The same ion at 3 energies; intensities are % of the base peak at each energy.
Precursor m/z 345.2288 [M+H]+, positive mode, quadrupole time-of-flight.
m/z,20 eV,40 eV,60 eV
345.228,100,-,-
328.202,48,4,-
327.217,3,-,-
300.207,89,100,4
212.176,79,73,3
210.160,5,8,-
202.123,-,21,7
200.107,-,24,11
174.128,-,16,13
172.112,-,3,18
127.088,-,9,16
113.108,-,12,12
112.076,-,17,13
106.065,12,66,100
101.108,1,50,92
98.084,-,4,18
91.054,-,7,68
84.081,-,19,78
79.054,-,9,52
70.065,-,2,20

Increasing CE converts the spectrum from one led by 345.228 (C19H29N4O2+) to one led by 106.065 (C7H8N+).
Question: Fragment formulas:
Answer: 328.202 C19H26N3O2+, 300.207 C18H26N3O+, 212.176 C11H22N3O+, 202.123 C13H16NO+, 200.107 C13H14NO+, 174.128 C12H16N+, 172.112 C12H14N+, 127.088 C6H11N2O+
Question: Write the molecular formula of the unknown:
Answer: C19H28N4O2
Question: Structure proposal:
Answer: CN1CCN(C(=O)C2CCCN(C(=O)C(N)c3ccccc3)C2)CC1
